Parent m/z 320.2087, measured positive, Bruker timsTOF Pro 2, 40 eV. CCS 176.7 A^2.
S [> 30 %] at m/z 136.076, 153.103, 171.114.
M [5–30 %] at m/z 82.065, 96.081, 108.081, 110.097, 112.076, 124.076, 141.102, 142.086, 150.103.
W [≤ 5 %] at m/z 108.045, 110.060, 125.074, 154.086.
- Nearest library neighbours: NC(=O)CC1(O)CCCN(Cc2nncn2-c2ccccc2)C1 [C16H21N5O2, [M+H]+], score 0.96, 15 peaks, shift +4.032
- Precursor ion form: [M+H]+
- Top-ranked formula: C16H25N5O2
- Which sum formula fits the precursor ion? C16H26N5O2+
- Tentative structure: NC(=O)CC1(O)CCCN(Cc2nnc(C3CC3)n2C2CC2)C1
